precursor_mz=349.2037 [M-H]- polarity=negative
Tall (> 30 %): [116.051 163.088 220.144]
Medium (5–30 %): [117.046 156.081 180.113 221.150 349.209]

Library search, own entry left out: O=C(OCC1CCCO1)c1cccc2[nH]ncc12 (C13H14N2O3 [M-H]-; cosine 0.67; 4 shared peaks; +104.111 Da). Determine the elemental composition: C21H26N4O. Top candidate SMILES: Cc1nn(C)c(C)c1C(C)C(=O)N1CCCC1C(C#N)c1ccccc1. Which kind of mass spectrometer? Bruker timsTOF Pro 2. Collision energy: 40 eV. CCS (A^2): 184.7.
